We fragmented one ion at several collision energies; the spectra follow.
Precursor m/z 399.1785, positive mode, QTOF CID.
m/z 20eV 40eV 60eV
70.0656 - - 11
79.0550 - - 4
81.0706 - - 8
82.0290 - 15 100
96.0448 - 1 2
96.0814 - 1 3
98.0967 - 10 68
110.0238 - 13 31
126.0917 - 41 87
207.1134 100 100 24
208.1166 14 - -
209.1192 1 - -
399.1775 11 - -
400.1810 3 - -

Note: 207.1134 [C11H15N2O2+] is the top peak at low CE, replaced by 82.0290 [C4H4NO+] once the energy is high.
Which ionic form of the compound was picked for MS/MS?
[M+H]+
MS2 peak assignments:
207.1134 C11H15N2O2+; 126.0917 C7H12NO+; 110.0238 C5H4NO2+; 98.0967 C6H12N+; 82.0290 C4H4NO+; 70.0656 C4H8N+
What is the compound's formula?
C19H22N6O4
Elucidated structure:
Cc1cc(C(=O)Nc2cnn(CC3CCCCN3C(=O)c3cc(C)no3)c2)on1
